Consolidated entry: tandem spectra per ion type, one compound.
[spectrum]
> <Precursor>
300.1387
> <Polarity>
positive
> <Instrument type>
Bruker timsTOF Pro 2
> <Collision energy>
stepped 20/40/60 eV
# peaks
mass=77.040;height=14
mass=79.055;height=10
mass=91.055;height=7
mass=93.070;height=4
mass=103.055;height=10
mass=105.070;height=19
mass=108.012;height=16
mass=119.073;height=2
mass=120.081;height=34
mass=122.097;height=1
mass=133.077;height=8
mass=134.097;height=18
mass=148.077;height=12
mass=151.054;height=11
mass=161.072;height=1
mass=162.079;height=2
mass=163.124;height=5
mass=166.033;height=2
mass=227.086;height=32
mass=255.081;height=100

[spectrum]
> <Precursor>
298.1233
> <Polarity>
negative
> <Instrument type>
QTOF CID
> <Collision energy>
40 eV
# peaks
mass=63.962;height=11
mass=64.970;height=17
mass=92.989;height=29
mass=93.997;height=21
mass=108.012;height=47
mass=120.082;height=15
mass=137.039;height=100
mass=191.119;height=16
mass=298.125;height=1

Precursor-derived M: 299.1314 from 300.1387 as [M+H]+, 299.1306 from 298.1233 as [M-H]-.
{"formula": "C13H21N3O3S", "fragments": "from the [M-H]- precursor, 137.039 C3H9N2O2S-; 108.012 C2H6NO2S-; 93.997 CH4NO2S-; 92.989 CH3NO2S-; 64.970 HO2S-", "smiles": "CCc1cccc(NC(=O)CN(C)S(=O)(=O)N(C)C)c1"}
